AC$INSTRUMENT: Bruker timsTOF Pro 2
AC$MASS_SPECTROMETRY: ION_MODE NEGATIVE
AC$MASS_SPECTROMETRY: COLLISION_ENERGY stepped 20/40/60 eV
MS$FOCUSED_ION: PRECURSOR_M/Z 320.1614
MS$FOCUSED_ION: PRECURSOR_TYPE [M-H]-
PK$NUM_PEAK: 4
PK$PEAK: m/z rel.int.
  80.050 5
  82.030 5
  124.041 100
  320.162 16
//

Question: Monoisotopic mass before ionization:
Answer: 321.1689
Question: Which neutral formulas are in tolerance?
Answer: C16H23N3O4 (-0.6 ppm), C14H28NO5P (-5.7 ppm), C12H19N9O2 (+7.8 ppm), C19H25ClFN (+8.5 ppm); 26 CHNOPSFCl formulas within 10 ppm
Question: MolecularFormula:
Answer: C16H23N3O4
Question: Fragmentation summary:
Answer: 124.041 C6H6NO2-; 82.030 C4H4NO-; 80.050 C5H6N-
Question: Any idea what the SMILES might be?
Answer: Cc1cc(O)cc(=O)n1CCC(=O)N1CC2OCCN(C)C2C1
